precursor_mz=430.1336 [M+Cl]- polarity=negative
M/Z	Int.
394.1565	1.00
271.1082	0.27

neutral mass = 395.1645
formula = C22H22FN3O3
fragments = 394.1565 C22H21FN3O3-, 271.1082 C15H15N2O3-
groups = amide; lactam; benzene ring; aryl fluoride
smiles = O=C(Nc1ccc(CN2CCCC2=O)cc1)C1CC(=O)N(c2ccccc2F)C1
instrument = Orbitrap ID-X
collision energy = NCE 15
